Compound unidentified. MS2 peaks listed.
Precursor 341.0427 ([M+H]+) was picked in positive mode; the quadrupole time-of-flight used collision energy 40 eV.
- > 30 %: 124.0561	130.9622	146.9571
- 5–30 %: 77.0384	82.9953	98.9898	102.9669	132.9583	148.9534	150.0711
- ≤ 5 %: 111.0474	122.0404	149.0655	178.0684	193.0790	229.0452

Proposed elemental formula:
C14H13FN2O3S2
Suggested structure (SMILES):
O=C1C(NS(=O)(=O)c2cccs2)CCN1c1ccccc1F
